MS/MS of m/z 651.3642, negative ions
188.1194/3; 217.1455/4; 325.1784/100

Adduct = [2M-H]-
Formula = C17H22N6O
Precursor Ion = C34H43N12O2-
Rdbe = 10
Name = 3-cyclopropyl-5-[(3R,4R)-4-cyclopropyl-1-(1-methyl-1H-pyrazole-4-carbonyl)pyrrolidin-3-yl]-1H-1,2,4-triazole
Smiles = c1(C2CN(C(=O)c3cnn(C)c3)CC2C2CC2)nc(C2CC2)n[nH]1
Instrument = Bruker timsTOF Pro 2
Collision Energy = stepped 20/40/60 eV
Ccs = 256.3
